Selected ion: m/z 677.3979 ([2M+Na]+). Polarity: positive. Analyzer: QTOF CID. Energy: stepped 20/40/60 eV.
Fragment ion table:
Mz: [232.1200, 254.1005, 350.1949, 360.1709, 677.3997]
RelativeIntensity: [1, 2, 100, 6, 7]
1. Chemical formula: C17H29NO5
2. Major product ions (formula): 350.1949 C17H29NNaO5+
3. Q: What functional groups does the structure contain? carboxylic acid; amide; methoxy; pyrrolidine
4. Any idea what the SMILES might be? C1(COC)(C(=O)O)CCN(C(=O)C(C)OC2CCCCCC2)C1
